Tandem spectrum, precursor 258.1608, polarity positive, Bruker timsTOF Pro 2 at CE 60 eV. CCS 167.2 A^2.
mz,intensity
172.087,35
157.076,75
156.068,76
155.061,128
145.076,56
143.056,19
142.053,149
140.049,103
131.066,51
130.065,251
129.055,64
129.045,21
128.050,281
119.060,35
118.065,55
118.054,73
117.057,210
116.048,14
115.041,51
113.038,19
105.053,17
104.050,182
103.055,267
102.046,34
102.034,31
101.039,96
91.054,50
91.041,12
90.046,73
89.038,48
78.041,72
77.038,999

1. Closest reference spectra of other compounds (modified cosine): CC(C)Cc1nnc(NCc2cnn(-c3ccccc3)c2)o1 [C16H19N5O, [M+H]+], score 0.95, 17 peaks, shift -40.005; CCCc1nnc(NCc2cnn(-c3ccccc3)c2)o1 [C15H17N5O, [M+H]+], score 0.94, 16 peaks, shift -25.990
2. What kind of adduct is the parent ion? [M+H]+
3. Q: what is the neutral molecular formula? C15H19N3O
4. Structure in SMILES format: CC(C)(C)C(=O)NCc1cnn(-c2ccccc2)c1
